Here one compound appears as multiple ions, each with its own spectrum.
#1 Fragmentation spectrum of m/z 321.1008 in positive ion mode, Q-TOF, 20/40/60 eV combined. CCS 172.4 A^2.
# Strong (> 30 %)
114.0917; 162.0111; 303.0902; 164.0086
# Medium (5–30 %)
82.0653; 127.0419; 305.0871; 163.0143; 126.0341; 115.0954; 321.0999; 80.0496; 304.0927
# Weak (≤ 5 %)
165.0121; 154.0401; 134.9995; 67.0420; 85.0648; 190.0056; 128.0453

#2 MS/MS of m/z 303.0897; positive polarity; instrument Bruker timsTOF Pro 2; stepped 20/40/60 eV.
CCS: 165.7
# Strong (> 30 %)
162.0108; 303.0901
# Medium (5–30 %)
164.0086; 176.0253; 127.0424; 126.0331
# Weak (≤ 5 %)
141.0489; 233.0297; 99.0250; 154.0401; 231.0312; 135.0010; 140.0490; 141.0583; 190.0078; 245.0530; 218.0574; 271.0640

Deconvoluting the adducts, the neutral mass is 320.0935 from 321.1008 as [M+H]+, 320.0930 from 303.0897 as [M+H-H2O]+.
1. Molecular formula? C16H17ClN2O3
2. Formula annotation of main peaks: from the [M+H]+ precursor, 303.0902 C16H16ClN2O2+; 162.0111 C9H5ClN+; 127.0419 C9H5N+; 114.0917 C6H12NO+; 82.0653 C5H8N+
3. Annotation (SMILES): COC1CC(CO)N(C(=O)c2ccc3ccc(Cl)cc3n2)C1
